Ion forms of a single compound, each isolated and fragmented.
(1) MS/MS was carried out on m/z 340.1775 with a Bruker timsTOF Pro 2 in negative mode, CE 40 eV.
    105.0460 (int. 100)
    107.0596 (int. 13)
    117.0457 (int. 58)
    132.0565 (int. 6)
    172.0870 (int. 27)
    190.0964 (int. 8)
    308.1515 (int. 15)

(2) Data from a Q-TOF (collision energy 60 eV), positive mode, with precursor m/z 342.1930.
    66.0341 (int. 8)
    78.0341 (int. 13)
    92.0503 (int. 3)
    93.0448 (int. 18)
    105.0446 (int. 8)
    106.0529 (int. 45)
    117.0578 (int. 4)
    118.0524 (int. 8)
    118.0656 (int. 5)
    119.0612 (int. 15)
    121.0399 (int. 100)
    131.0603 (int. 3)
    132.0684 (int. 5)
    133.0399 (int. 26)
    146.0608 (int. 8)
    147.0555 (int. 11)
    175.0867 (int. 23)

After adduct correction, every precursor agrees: 341.1848 from 340.1775 as [M-H]-; 341.1857 from 342.1930 as [M+H]+.
FORMULA: C18H23N5O2
FRAGMENTS: from the [M+H]+ precursor, 175.0867 C10H11N2O+; 133.0399 C7H5N2O+; 121.0399 C6H5N2O+; 106.0529 C6H6N2+; 93.0448 C5H5N2+
SMILES: COC1CC(c2ncc[nH]2)N(C(=O)c2ccc(NCC3CC3)nc2)C1
